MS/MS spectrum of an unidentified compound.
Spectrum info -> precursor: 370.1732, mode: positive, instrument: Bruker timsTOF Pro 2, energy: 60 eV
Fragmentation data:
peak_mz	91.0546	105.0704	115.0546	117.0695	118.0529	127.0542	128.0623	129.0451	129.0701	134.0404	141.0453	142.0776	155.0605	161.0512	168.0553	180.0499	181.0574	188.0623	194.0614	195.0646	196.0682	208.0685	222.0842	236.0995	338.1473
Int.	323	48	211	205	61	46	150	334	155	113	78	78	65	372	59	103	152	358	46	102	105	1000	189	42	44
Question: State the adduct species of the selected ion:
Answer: [M+H]+
Question: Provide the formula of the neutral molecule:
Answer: C21H21F2N3O
Question: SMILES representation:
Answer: OCC1CN(c2nc(C(F)F)nc3ccccc23)CCC1c1ccccc1
